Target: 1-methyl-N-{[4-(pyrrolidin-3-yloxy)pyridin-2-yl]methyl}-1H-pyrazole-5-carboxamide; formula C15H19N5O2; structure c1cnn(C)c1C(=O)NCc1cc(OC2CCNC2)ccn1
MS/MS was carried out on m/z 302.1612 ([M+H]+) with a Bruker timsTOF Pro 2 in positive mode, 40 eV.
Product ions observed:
83.0612  3 "C4H7N2+"; 108.0450  57 "C6H6NO+"; 109.0406  100 "C5H5N2O+"; 126.0558  2; 151.0510  7 "C7H7N2O2+"; 215.0936  34 "C11H11N4O+"; 233.1043  21 "C11H13N4O2+"
Ion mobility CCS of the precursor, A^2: 178.3
